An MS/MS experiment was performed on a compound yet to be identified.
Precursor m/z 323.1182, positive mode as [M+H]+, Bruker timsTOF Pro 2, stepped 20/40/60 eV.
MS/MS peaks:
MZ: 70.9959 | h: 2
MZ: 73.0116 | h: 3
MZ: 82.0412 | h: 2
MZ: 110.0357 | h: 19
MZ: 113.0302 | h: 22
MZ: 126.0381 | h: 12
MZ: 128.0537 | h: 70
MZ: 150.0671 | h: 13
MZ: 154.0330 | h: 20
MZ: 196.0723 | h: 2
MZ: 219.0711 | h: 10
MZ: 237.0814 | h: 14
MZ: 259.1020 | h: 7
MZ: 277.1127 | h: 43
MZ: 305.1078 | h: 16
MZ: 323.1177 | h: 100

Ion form [M+H]+; neutral M computed as 323.1182 - 1.0073 = 322.1109.
Of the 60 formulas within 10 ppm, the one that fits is C14H18N4O3S (+3.0 ppm, RDBE 8).
Taking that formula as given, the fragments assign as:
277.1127 C13H17N4OS+, loss of formic acid (or H2O + CO) (CH2O2)
154.0330 C7H8NOS+, loss of C7H11N3O2
128.0537 C6H10NS+, loss of C8H9N3O3
113.0302 C5H7NS+, loss of C9H12N3O3
110.0357 C4H4N3O+, loss of C10H15NO2S
All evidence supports C14H18N4O3S with the connectivity c1(C(=O)Nc2ccn(C(C)(C)C(=O)O)n2)sc(CC)nc1C.
